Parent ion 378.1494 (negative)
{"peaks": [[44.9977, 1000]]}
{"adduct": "[M+HCOO]-", "formula": "C17H23N3O2S", "smiles": "C1CC(C(=O)N2CCCC(CNC(N)=O)C2)c2ccccc2S1", "instrument": "Orbitrap ID-X", "collision_energy": "20% (normalized)"}
